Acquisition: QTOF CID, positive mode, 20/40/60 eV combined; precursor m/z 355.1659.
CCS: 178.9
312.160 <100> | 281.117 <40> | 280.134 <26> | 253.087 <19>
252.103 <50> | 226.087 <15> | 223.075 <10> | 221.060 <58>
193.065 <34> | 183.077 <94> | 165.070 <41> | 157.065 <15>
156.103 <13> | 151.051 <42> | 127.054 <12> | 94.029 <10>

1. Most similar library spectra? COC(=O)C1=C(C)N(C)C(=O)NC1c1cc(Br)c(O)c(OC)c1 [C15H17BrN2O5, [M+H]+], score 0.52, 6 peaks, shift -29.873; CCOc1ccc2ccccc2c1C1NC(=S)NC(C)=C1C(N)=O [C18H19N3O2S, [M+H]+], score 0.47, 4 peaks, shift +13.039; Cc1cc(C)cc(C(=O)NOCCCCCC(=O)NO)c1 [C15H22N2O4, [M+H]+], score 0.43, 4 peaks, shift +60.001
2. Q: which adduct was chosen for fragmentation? [M+H]+
3. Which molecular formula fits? C20H22N2O4
4. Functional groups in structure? ester; methoxy; urea; benzene ring
5. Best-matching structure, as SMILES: CCOc1ccc2ccccc2c1C1NC(=O)N(C)C(C)=C1C(=O)OC
